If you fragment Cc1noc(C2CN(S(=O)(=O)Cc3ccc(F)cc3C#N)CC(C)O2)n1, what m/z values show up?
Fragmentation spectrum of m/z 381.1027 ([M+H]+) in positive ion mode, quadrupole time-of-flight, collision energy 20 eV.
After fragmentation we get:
Dominant (> 30 %): 134.040,317.142,381.104 | Intermediate (5–30 %): 100.076,163.067,212.049,218.073,230.060,233.109 | Minor (≤ 5 %): 169.062,182.093,203.099,297.136
CCS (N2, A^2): 178.9
